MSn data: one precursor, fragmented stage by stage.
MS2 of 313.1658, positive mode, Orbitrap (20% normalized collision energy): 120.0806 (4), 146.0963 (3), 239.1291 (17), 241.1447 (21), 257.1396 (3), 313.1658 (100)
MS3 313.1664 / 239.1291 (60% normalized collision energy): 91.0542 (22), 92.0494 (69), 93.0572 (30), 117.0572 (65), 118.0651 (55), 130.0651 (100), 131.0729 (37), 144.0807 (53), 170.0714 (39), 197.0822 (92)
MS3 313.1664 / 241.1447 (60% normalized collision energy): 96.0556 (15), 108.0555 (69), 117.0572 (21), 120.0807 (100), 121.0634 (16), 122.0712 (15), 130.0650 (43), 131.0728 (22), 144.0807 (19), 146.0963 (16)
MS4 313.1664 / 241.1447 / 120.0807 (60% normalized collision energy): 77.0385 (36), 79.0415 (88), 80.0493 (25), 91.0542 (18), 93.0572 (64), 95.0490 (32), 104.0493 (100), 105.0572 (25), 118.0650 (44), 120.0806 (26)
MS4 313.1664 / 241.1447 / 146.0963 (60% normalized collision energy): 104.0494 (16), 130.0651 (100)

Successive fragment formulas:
C17H21N4O2+, minus C3H6O2 gives C14H15N4+
C17H21N4O2+, minus C3H4O2 gives C14H17N4+, minus C6H7N3 gives C8H10N+
C17H21N4O2+, minus C3H4O2 gives C14H17N4+, minus C4H5N3 gives C10H12N+
Precursor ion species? [M+H]+. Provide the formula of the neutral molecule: C17H20N4O2. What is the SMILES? CCOC(=O)c1nccc(N2CCCC(c3ccncc3)C2)n1.
